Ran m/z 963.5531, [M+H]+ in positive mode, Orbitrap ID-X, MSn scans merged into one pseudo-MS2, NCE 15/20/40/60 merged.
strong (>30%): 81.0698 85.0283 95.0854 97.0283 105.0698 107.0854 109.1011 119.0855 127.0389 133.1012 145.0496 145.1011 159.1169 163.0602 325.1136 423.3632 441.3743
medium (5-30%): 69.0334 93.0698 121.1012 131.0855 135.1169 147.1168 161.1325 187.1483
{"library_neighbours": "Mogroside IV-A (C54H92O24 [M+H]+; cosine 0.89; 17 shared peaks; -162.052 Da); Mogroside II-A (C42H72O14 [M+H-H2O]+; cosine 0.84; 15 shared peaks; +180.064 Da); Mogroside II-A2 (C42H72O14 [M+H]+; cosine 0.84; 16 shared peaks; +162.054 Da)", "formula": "C48H82O19", "fragments": "325.1136 C12H21O10+; 163.0602 C6H11O5+; 145.0496 C6H9O4+; 127.0389 C6H7O3+; 97.0283 C5H5O2+; 85.0283 C4H5O2+; 69.0334 C4H5O+", "rdbe": "8", "np_class": "Terpenoids > Triterpenoids", "smiles": "CC(CCC(OC1OC(COC2OC(CO)C(O)C(O)C2O)C(O)C(O)C1O)C(C)(C)O)C1CCC2(C)C3CC=C4C(CCC(OC5OC(CO)C(O)C(O)C5O)C4(C)C)C3(C)C(O)CC12C", "name": "Mogroside III", "reported_from": "Siraitia grosvenorii"}
